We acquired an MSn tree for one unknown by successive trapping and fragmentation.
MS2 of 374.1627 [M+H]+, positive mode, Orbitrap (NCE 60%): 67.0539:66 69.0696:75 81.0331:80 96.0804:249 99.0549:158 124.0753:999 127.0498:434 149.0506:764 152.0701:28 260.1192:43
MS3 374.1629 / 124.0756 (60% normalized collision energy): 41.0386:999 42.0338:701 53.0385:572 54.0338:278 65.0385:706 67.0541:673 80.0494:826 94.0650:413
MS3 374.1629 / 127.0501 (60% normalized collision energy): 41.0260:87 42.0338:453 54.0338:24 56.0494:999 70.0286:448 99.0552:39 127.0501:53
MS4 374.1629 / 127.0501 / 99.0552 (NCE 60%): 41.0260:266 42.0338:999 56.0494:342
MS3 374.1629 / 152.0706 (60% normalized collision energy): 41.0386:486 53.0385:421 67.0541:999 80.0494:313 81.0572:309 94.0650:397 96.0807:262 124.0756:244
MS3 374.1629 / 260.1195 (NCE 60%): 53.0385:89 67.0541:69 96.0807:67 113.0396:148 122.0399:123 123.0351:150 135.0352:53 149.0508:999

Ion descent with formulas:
C18H21FN5O3+, minus C11H11FN4O2 gives C7H10NO+
C18H21FN5O3+, minus C13H14FN3O gives C5H7N2O2+, minus CO gives C4H7N2O+
C18H21FN5O3+, minus C10H11FN4O gives C8H10NO2+
C18H21FN5O3+, minus C4H6N2O2 gives C14H15FN3O+
Formula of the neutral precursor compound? C18H20FN5O3. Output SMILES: N1CCN(C(=O)CN2CCCC(c3nc(-c4ccc(F)cc4)no3)C2)C1=O.
